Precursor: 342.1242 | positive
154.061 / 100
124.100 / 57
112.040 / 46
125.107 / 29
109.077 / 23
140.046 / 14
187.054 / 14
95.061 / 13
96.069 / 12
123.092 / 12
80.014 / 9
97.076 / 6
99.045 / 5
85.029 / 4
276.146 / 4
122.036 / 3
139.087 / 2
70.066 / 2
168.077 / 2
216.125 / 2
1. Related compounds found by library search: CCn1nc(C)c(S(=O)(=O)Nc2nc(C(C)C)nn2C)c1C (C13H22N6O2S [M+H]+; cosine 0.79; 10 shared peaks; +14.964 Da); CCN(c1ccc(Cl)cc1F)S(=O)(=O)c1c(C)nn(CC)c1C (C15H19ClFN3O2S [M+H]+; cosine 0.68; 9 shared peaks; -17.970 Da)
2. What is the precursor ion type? [M+H]+
3. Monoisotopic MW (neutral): 341.1158
4. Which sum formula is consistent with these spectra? C13H19N5O4S
5. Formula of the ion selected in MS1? C13H20N5O4S+
6. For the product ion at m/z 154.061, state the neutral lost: C7H12N2O2S
7. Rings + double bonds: 7
8. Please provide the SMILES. CCn1nc(C)c(S(=O)(=O)Nc2cc(C(=O)OC)n(C)n2)c1C
9. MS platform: Bruker timsTOF Pro 2
10. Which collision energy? 40 eV
